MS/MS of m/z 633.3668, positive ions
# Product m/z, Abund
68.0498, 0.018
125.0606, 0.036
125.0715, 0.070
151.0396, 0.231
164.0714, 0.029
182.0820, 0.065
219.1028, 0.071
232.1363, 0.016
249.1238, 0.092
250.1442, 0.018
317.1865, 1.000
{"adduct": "[2M+H]+", "neutral_mass": "316.1787", "formula": "C18H24N2O3", "fragments": "317.1865 C18H25N2O3+; 249.1238 C13H17N2O3+; 151.0396 C8H7O3+", "smiles": "CN(C(=O)c1ccc(OC2CCCC2)c(OC)c1)C(C)CC#N", "name": "N-(1-cyanopropan-2-yl)-4-(cyclopentyloxy)-3-methoxy-N-methylbenzamide", "instrument": "Bruker timsTOF Pro 2", "collision_energy": "stepped 20/40/60 eV", "ccs": "254.1"}
